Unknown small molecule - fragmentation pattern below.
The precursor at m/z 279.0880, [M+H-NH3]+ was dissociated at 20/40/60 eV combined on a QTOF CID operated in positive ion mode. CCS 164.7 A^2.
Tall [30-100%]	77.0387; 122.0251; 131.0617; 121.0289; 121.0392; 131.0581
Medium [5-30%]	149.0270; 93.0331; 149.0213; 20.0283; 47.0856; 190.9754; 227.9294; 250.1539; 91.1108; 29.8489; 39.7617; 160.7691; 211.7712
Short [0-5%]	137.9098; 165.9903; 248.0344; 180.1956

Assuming [M+H-NH3]+, subtracting the adduct gives 279.0880 + 16.0193 = 295.1073 Da for the neutral.
Exam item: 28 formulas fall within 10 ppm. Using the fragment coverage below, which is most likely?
C15H13N5O2 +1.2 ppm, 86%
C12H14FN5O3 -2.7 ppm, 86%
C13H18N3O3P -4.4 ppm, 82%
Equal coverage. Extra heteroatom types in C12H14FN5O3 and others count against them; C15H13N5O2 stands (+1.2 ppm, RDBE 12).
Working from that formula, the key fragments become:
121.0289 C7H5O2+, loss of C8H6N4
93.0331 C6H5O+, loss of C9H6N4O
77.0387 C6H5+, loss of C9H6N4O2; phenyl
Parts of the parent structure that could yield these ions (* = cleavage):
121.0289 *Oc1ccc(C(*)=O)cc1
93.0331 *Oc1ccc(*)cc1
77.0387 *c1ccccc1
Assigned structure C(Oc1ccc(C(N)=O)cc1)c1nnnn1-c1ccccc1; molecular formula C15H13N5O2.
Other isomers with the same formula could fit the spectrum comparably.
